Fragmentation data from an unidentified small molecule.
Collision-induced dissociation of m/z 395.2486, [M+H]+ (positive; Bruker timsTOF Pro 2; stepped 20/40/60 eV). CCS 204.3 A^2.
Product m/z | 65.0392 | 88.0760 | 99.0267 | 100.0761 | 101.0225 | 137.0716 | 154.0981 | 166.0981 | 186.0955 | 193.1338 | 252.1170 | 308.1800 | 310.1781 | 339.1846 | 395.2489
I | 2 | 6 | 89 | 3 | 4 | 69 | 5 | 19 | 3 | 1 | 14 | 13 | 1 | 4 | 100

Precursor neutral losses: C4H9NO (morpholine) to 308.1800
MolecularFormula: C20H34N4O2S
Assigned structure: CC(C)c1cc(C(=O)NCC2(N3CCOCC3)CCSC2)nn1C(C)(C)C
